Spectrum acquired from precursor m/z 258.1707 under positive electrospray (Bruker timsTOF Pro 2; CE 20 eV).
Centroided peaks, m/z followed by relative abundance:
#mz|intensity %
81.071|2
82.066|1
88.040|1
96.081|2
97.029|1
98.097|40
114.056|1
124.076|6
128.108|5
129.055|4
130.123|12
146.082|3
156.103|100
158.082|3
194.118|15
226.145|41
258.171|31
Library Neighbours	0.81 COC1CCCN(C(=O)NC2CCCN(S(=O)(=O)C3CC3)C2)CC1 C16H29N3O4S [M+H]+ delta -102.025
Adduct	[M+H]+
Neutral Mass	257.1627
Formula	C13H23NO4
Precursor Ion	C13H24NO4+
Smiles	C1CC(C)C(OC)CN1C(=O)C(CC)C(=O)OC
